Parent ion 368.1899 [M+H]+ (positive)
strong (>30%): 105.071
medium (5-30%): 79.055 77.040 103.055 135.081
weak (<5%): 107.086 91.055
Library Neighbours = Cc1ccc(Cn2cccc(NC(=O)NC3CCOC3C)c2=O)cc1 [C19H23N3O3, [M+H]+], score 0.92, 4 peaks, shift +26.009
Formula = C19H29NO4S
Fragments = 105.071 C8H9+; 79.055 C6H7+; 77.040 C6H5+
Diagnostic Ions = 91.055 = benzyl/tropylium; 77.040 = phenyl
Groups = amide, sulfone, methoxy, benzene ring
Smiles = COc1ccc(C)cc1CS(=O)(=O)CC(=O)N(C)C1CCCCC1C
Instrument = Bruker timsTOF Pro 2
Collision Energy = 60 eV
Ccs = 184.2
